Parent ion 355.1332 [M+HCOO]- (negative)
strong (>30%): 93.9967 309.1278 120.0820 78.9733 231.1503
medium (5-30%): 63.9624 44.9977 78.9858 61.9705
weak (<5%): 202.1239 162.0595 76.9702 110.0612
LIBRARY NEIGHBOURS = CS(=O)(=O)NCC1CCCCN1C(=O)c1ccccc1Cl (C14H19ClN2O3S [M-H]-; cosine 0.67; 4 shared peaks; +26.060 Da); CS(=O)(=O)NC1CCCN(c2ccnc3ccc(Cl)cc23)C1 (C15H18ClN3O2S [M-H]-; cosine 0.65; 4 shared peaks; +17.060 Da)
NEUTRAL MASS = 310.1351
FORMULA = C15H22N2O3S
SMILES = Cc1cc(C)cc(NC(=O)C2CCN(S(C)(=O)=O)CC2)c1
INSTRUMENT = Orbitrap ID-X, MSn scans merged into one pseudo-MS2
COLLISION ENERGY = stepped or merged NCE 15/20/40/60
